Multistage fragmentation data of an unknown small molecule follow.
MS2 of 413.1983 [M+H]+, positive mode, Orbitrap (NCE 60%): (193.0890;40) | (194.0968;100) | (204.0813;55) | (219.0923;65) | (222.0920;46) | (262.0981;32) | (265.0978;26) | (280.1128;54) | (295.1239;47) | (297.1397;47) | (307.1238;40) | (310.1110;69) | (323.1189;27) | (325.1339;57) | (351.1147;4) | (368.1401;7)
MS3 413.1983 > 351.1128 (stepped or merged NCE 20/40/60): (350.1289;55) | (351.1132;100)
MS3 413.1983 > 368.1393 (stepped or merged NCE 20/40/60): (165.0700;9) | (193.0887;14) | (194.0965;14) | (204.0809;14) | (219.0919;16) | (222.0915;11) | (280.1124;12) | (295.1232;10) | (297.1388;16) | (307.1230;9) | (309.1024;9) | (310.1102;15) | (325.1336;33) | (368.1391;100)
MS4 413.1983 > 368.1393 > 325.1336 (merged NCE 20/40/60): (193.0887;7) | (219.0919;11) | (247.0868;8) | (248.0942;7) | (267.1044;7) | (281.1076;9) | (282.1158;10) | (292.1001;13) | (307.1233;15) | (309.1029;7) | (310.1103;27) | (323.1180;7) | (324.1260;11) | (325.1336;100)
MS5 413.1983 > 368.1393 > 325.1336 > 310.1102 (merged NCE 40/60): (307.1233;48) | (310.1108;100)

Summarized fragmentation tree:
C25H25N4O2+ -(C2H10N2)-> C23H15N2O2+
C25H25N4O2+ -(C2H7N)-> C23H18N3O2+ -(CHNO)-> C22H17N2O+ -(CH3)-> C21H14N2O+
Formula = C25H24N4O2
Smiles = CN(C)Cc1cccc(N=C(c2ccccc2)c2c(O)[nH]c3cc(C(N)=O)ccc23)c1
